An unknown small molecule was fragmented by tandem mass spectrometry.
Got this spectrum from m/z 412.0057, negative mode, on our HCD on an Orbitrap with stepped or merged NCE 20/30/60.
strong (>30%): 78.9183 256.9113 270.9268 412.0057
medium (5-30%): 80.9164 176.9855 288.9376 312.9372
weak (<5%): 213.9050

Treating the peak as [M-H]- leaves a neutral of 412.0057 + 1.0073 = 413.0130 Da.
The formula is C16H17BrClN3O3 (-2.9 ppm, RDBE 9).
Top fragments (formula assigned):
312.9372 C11H7BrClN2O2-, loss of C5H9NO
270.9268 C9H5BrClN2O-, loss of C7H11NO2
256.9113 C8H3BrClN2O-, loss of C8H13NO2
176.9855 C8H2ClN2O-, loss of C8H14BrNO2
78.9183 Br-, loss of C16H16ClN3O3; bromide
Candidate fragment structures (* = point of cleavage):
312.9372 *CC(=O)Cn1cnc2cc(Br)c(Cl)cc2c1=O
270.9268 *Cn1cnc2cc(Br)c(Cl)cc2c1=O
256.9113 *n1cnc2cc(Br)c(Cl)cc2c1=O
176.9855 *c1cc2ncn(*)c(=O)c2cc1Cl
Biosynthetic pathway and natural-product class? Alkaloids > Anthranilic acid alkaloids
Verdict: Halofuginone, formula C16H17BrClN3O3, SMILES Clc1cc2c(=O)n(CC(=O)CC3NCCCC3O)cnc2cc1Br.
